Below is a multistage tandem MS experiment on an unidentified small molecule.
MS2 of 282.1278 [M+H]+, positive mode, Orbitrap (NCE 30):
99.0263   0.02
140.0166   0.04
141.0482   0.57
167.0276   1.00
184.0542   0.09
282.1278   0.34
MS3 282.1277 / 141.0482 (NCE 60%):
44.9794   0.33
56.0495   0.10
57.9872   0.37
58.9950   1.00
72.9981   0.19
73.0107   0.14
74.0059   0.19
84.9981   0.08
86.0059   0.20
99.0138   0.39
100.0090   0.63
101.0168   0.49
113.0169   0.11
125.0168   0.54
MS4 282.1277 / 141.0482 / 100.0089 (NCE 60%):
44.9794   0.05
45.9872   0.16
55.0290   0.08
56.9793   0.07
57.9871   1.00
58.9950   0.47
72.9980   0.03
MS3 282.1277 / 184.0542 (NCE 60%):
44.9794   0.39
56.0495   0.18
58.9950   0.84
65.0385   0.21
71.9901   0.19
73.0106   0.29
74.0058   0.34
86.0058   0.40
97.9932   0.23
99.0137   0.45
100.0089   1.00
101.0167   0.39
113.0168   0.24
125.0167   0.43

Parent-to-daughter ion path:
C13H20N3O2S+, minus C7H11NO2 gives C6H9N2S+, minus C3H5 gives C3H4N2S+
C13H20N3O2S+, minus C6H10O gives C7H10N3OS+
Assigned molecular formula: C13H19N3O2S
Proposed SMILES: CC(NC(=O)c1cnc(NC2CC2)s1)C1CCOC1
